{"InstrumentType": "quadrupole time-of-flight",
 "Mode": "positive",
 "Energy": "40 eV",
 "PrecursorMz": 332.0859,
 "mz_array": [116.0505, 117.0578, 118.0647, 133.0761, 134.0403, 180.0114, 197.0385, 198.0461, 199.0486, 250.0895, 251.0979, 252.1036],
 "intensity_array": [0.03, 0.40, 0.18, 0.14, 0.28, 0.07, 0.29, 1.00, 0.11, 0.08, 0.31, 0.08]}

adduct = [M+H]+
neutral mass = 331.0791
candidate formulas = C16H14FN3O2S (-1.4 ppm), C10H19ClFN3O4S (+5.3 ppm), C11H20F2NO4PS (-9.8 ppm); 75 CHNOPSFCl formulas within 10 ppm
formula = C16H14FN3O2S
fragments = 251.0979 C16H12FN2+, 134.0403 C8H5FN+, 117.0578 C8H7N+
smiles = N#Cc1cc(F)ccc1CN1CCc2ccc(S(N)(=O)=O)cc21
